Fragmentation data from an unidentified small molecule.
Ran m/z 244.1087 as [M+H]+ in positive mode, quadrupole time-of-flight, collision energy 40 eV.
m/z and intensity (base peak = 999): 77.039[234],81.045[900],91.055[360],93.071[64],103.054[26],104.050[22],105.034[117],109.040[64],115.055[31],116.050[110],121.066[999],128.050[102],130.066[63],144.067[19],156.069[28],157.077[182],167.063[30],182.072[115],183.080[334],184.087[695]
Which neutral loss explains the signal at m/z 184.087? C2H4O2
Diagnostic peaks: 91.055 = benzyl/tropylium, 77.039 = phenyl
Give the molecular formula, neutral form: C13H13N3O2
Rings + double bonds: 9
Substructure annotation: amide, methoxy, benzene ring
Structure, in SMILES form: COC(C(=O)Nc1cnccn1)c1ccccc1
What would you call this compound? (2R)-2-methoxy-2-phenyl-N-(pyrazin-2-yl)acetamide
